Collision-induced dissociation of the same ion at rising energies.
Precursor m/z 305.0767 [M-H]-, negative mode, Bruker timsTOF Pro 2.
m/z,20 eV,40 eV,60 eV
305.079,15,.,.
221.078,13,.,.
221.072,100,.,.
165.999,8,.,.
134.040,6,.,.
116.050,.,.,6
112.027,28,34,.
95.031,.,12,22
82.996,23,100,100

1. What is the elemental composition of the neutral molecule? C15H15FN2O2S
2. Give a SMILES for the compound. CN(Cc1ccc(F)cc1)C(=O)CNC(=O)c1cccs1
